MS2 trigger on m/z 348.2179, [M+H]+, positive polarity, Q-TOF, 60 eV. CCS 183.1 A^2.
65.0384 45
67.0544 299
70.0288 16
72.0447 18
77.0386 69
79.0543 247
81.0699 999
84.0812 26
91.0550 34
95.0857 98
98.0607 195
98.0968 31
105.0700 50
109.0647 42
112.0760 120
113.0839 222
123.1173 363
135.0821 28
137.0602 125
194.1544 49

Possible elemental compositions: C17H30FNO5 (-0.5 ppm), C21H25N5 (-1.1 ppm), C20H29NO4 (+2.8 ppm); 22 CHNOPSFCl formulas within 10 ppm. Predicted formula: C20H29NO4. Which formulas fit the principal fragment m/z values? 123.1173 C9H15+; 113.0839 C6H11NO+; 81.0699 C6H9+; 79.0543 C6H7+; 67.0544 C5H7+. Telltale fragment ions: 77.0386 = phenyl. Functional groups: amide, alcohol, methoxy, benzene ring. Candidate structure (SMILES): COc1ccc2c(c1)OCCN(C(=O)C(C)(C)C1CCC(O)CC1)C2. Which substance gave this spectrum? 2-(4-hydroxycyclohexyl)-1-(8-methoxy-2,3,4,5-tetrahydro-1,4-benzoxazepin-4-yl)-2-methylpropan-1-one.
